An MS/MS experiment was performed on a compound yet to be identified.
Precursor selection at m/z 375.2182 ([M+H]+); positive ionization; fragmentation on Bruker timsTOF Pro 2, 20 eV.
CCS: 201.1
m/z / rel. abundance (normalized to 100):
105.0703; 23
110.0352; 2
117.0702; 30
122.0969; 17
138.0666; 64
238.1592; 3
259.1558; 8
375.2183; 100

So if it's [M+H]+, the molecule itself is 375.2182 - 1.0073 = 374.2109 Da.
Even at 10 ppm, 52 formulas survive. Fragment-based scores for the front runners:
C15H28ClFN8 -0.1 ppm, 100%
C23H26N4O +0.7 ppm, 100%
C13H24F2N10O +1.8 ppm, 100%
C20H27FN4O2 -2.4 ppm, 100%
C15H30N6O3S +2.4 ppm, 94%
Tied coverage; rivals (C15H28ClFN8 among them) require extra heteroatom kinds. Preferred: C23H26N4O, +0.7 ppm, RDBE 13.
Product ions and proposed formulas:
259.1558 C14H19N4O+, loss of C9H8
238.1592 C17H20N+, loss of C6H7N3O
138.0666 C6H8N3O+, loss of C17H19N
122.0969 C8H12N+, loss of C15H15N3O
117.0702 C9H9+, loss of C14H18N4O
105.0703 C8H9+, loss of C15H18N4O
Bond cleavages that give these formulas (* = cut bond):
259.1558 *N(Cc1ccc(C)cc1)C(=O)Nc1cnn(CC)c1
238.1592 *N(Cc1ccc(C)cc1)C1CCc2ccccc21
138.0666 *C(=O)Nc1cnn(CC)c1
122.0969 *N(*)Cc1ccc(C)cc1
Confirmed: CCn1cc(NC(=O)N(Cc2ccc(C)cc2)C2CCc3ccccc32)cn1 (C23H26N4O).
